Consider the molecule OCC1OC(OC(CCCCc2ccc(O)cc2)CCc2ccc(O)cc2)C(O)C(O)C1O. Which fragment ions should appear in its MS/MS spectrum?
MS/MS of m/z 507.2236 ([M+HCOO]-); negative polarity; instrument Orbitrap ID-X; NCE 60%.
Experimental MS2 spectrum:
[299.164,1.000]
[191.108,0.060] <C12H15O2->
[177.092,0.131] <C11H13O2->
[151.040,0.042]
[149.061,0.034] <C9H9O2->
[121.066,0.081] <C8H9O->
[113.025,0.043] <C5H5O3->
[111.009,0.023] <C5H3O3->
[106.042,0.042] <C7H6O->
[101.024,0.114] <C4H5O3->
[99.009,0.022] <C4H3O3->
[93.035,0.027] <C6H5O->
[89.024,0.022] <C3H5O3->
[85.030,0.108] <C4H5O2->
[83.014,0.060] <C4H3O2->
[73.029,0.063] <C3H5O2->
[71.014,0.154] <C3H3O2->
[59.014,0.282] <C2H3O2->
[57.034,0.025] <C3H5O->
[55.019,0.053] <C3H3O->
